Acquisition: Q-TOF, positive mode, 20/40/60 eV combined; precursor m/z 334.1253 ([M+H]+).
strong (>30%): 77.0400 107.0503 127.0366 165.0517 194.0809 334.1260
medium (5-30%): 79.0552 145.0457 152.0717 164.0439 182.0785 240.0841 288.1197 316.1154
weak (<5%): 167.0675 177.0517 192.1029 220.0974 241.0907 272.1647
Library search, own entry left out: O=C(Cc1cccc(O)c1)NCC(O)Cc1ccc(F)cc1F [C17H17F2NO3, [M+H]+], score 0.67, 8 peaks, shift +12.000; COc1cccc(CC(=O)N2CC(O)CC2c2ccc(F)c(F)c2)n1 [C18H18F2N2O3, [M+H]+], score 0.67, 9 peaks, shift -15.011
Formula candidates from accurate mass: C18H17F2NO3 (+1.1 ppm), C16H19F4NS (+1.8 ppm), C12H23Cl2F2N3O (-1.8 ppm), C11H22F2NO6P (+8.2 ppm), C13H15F4N5O (-9.8 ppm); 63 CHNOPSFCl formulas within 10 ppm
Proposed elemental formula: C18H17F2NO3
The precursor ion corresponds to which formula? C18H18F2NO3+
Fragment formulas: 194.0809 C10H12NO3+; 165.0517 C10H7F2+; 127.0366 C7H5F2+
SMILES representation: O=C(COc1ccccc1)N1CC(O)CC1c1ccc(F)c(F)c1
